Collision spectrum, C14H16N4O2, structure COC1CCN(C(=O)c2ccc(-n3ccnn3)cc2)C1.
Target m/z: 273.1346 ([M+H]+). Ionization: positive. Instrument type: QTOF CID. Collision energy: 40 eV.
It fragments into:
m/z = 75.0233,89.0389,100.0401,104.0263,116.0502,144.0454,172.0515,273.1349
Rel. Int. = 124,364,95,278,706,999,61,142
CCS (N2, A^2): 165.9
